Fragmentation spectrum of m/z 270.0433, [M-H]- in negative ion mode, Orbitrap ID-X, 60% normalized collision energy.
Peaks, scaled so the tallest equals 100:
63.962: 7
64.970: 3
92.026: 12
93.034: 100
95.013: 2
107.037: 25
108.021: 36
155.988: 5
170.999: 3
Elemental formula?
C11H13NO5S
Best-matching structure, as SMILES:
C=CCNS(=O)(=O)c1ccc(OCC(=O)O)cc1
